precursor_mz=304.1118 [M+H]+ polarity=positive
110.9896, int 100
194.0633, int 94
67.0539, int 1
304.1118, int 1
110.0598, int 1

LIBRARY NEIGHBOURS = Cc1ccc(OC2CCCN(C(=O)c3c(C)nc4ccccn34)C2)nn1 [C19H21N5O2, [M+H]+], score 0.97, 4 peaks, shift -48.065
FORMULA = C15H17N3O2S
PRECURSOR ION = C15H18N3O2S+
FRAGMENTS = 194.0633 C10H12NOS+, 110.9896 C5H3OS+
SMILES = Cc1ccc(OC2CCCN(C(=O)c3ccsc3)C2)nn1
INSTRUMENT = Orbitrap ID-X
COLLISION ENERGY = NCE 15/20/60 merged
